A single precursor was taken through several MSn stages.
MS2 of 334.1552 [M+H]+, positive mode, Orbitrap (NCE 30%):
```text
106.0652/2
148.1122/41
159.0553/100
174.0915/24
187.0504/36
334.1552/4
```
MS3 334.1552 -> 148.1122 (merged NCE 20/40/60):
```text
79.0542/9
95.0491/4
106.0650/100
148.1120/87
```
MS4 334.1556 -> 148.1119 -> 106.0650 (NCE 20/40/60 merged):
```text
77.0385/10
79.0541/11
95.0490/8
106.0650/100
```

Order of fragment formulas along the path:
C20H20N3O2+ -(C10H6N2O2)-> C10H14N+ -(C3H6)-> C7H8N+
Question: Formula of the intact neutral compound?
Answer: C20H19N3O2
Question: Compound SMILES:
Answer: CC1Cc2ccccc2N(C(=O)Cc2n[nH]c(=O)c3ccccc23)C1
